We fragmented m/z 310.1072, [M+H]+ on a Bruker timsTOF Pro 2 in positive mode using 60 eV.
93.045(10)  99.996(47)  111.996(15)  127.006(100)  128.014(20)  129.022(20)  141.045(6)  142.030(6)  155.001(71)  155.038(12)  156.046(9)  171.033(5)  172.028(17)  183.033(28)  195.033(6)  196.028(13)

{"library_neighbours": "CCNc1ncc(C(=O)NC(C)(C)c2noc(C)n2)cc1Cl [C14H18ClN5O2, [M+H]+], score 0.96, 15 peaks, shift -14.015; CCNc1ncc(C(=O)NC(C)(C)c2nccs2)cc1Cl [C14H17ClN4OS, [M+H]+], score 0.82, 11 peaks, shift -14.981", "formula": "C13H16ClN5O2", "fragments": "183.033 C8H8ClN2O+, 155.001 C6H4ClN2O+, 129.022 C5H6ClN2+, 128.014 C8H2NO+, 127.006 C5H4ClN2+", "groups": "amide; pyridine; aryl chloride", "smiles": "CCNc1ncc(C(=O)NC(C)(C)c2ncon2)cc1Cl"}
